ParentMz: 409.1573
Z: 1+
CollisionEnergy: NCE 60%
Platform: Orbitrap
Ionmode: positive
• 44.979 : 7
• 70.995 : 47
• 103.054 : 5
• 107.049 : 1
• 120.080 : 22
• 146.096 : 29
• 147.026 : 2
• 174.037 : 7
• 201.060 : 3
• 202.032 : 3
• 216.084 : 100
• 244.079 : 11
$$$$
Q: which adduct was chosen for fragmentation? [M+H]+
Fingerprint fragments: 120.080 = phenylalanine immonium
Determine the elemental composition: C23H24N2O3S
Connectivity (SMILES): CC(C)c1ccc(-c2nc(CC(=O)NC(Cc3ccccc3)C(=O)O)cs2)cc1
